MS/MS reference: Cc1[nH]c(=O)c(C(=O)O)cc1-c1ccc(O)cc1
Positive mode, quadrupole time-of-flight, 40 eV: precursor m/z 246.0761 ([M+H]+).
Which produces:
    m/z (Th)      rel_int
-------------------------
    117.0704           11
    127.0550           20
    131.0496           20
    145.0654          100
    172.0762           32
    200.0713           18
    228.0663           23
CCS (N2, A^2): 154.6
